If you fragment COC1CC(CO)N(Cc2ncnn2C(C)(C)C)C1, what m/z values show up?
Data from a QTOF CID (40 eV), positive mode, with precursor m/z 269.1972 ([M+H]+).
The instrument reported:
Abundant (above 30% of base peak)	144.103 [C7H14NO2+]
Less abundant (5-30%)	86.061 [C4H8NO+]; 112.077 [C6H10NO+]; 181.109 [C8H13N4O+]
Low abundance (below 5%)	163.099 [C8H11N4+]; 94.066 [C6H8N+]; 213.136 [C9H17N4O2+]; 137.083 [C6H9N4+]; 83.050 [C5H7O+]; 82.041 [C3H4N3+]; 82.066 [C5H8N+]; 84.082 [C5H10N+]
